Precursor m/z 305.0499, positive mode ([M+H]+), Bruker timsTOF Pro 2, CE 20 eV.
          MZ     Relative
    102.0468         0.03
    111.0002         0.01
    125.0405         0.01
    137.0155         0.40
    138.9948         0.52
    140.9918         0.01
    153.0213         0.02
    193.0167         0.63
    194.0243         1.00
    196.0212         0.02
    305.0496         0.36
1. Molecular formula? C15H10ClFN2O2
2. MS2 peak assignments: 193.0167 C9H6ClN2O+
3. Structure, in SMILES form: Fc1ccccc1OCc1nnc(-c2cccc(Cl)c2)o1
4. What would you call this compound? 2-(3-chlorophenyl)-5-[(2-fluorophenoxy)methyl]-1,3,4-oxadiazole
